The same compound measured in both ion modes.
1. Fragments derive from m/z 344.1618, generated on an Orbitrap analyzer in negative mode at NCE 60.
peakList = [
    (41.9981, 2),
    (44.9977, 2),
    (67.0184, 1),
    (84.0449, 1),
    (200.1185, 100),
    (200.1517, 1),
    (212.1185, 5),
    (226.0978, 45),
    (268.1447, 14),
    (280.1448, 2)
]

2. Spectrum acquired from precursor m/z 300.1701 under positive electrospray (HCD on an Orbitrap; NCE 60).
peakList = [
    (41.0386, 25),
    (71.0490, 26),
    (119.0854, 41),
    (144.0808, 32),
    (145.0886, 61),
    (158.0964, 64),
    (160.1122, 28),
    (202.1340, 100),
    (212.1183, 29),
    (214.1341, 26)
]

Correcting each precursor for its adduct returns 299.1636 from 344.1618 as [M+HCOO]-; 299.1628 from 300.1701 as [M+H]+.
1. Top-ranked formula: C17H21N3O2
2. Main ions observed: from the [M+H]+ precursor, 214.1341 C13H16N3+; 212.1183 C13H14N3+; 202.1340 C12H16N3+; 119.0854 C9H11+; 71.0490 C4H7O+
3. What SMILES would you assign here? Cc1cc(C)c(-c2cc(NC(=O)C3CCOC3)n[nH]2)cc1C
